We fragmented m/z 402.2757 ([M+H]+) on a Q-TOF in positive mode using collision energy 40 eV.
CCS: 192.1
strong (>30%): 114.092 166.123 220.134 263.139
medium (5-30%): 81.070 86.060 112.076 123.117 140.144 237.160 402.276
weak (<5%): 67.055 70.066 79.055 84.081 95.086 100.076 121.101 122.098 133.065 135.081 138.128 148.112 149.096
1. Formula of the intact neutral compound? C23H35N3O3
2. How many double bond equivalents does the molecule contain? 8
3. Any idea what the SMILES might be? O=C(NCc1cccc(OCCN2CCOCC2)c1)N1CCCC12CCCCC2
